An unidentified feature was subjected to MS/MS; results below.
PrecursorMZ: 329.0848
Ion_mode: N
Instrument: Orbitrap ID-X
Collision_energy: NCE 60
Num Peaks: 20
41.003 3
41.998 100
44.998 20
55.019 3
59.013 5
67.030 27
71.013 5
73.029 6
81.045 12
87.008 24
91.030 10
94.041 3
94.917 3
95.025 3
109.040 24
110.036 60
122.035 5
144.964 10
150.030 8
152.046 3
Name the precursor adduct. [M+HCOO]-. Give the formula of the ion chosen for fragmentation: C10H13N6O7-. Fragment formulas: 150.030 C6H4N3O2-; 110.036 C4H4N3O-; 109.040 C5H5N2O-; 91.030 C5H3N2-; 87.008 C3H3O3-; 81.045 C4H5N2-; 67.030 C3H3N2-; 41.998 CNO-. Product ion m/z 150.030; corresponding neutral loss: C4H9N3O5. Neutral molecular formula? C9H12N6O5. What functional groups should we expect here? alcohol; aniline nitrogen; pyrimidine. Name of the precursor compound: 4'-Azidocytidine. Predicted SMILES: [N-]=[N+]=NC1(CO)OC(n2ccc(N)nc2=O)C(O)C1O.
